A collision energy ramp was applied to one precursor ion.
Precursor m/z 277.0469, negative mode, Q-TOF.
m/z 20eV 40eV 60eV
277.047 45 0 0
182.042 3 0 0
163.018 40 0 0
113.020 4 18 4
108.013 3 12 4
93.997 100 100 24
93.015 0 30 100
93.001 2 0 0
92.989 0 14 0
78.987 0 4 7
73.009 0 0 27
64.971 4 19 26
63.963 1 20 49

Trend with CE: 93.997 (CH4NO2S-) dominant early, 93.015 (C6H2F-) dominant late.
Precursor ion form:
[M-H]-
Molecular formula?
C10H12F2N2O3S
Predicted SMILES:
O=S(=O)(CCNC(=O)c1cc(F)ccc1F)NC
